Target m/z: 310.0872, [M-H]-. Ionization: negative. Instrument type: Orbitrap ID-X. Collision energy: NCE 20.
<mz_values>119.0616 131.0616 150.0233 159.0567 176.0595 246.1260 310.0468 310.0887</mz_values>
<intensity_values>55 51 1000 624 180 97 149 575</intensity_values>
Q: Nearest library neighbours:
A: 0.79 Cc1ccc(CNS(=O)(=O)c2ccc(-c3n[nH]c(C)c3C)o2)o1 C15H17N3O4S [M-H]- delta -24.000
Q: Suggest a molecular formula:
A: C13H17N3O4S
Q: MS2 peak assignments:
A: 159.0567 C9H7N2O-, 150.0233 C4H8NO3S-, 131.0616 C8H7N2-, 119.0616 C7H7N2-
Q: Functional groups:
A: sulfonamide, morpholine, furan, pyrazole
Q: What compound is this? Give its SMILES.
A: Cc1[nH]nc(-c2ccc(S(=O)(=O)N3CCOCC3)o2)c1C
Q: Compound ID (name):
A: 4-{[5-(3,4-DIMETHYL-1H-PYRAZOL-5-YL)FURAN-2-YL]SULFONYL}MORPHOLINE
